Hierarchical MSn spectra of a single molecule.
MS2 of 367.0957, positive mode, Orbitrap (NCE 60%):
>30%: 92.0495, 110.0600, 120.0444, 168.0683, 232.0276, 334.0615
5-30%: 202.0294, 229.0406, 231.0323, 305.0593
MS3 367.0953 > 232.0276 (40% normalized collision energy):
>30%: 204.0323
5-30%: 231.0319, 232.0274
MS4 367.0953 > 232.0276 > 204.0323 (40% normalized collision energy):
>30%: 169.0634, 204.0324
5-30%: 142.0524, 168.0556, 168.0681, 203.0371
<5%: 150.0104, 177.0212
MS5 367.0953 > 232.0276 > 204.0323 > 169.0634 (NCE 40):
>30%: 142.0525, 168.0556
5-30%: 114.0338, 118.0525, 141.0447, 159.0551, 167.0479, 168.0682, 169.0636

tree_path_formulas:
C19H16ClN4O2+ -(C8H9NO)-> C11H7ClN3O+ -(CO)-> C10H7ClN3+ -(Cl)-> C10H7N3+
{"adduct": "[M+H]+", "formula": "C19H15ClN4O2", "smiles": "COc1c(Cl)cc2c([nH]c3cnccc32)c1NC(=O)c1cccnc1C"}
